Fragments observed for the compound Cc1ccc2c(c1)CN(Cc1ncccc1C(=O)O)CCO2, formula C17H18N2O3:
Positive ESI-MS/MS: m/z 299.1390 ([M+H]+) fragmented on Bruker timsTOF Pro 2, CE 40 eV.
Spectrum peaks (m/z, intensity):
medium: [80.0500, 106.0662, 107.0734, 119.0863, 124.0401, 133.0408, 133.0767, 134.0242, 135.0908, 176.1078, 177.0671, 178.0741]
large: [92.0503, 108.0450, 120.0451, 136.0398, 150.0555, 161.0715, 163.0508, 179.0820]
CCS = 168.4
